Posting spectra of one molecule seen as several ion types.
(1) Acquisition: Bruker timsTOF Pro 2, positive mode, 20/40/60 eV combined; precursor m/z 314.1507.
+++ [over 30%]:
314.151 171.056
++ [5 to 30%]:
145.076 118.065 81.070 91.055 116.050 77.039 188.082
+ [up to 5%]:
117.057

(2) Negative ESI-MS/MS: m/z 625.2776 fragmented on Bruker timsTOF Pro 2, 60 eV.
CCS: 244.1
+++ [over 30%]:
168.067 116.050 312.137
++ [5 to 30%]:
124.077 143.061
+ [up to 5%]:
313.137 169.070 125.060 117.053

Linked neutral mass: 313.1434 from 314.1507 as [M+H]+, 313.1424 from 625.2776 as [2M-H]-
Proposed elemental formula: C17H19N3O3. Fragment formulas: from the [2M-H]- precursor, 312.137 C17H18N3O3-; 168.067 C8H10NO3-; 143.061 C9H7N2-; 124.077 C7H10NO-. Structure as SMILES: O=C(NC1CCC(C(=O)O)CC1)c1ccnn1-c1ccccc1.
